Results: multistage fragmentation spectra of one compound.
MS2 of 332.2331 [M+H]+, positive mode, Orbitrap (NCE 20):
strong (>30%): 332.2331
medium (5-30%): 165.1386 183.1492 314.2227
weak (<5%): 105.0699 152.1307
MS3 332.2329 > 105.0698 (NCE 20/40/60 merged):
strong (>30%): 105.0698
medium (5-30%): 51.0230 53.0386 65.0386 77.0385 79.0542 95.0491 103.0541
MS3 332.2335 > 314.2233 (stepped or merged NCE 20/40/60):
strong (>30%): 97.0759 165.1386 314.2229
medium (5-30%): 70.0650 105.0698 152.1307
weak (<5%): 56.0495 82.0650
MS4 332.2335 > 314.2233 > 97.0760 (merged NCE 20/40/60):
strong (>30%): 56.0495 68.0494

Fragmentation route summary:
C19H30N3O2+ -(C11H21N3O2)-> C8H9+
C19H30N3O2+ -(H2O)-> C19H28N3O+ -(C14H19NO)-> C5H9N2+
Question: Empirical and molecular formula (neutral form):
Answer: C19H29N3O2
Question: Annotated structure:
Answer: C(C(O)C1CC1)N1CCN(CC(=O)NCc2ccc(C)cc2)CC1
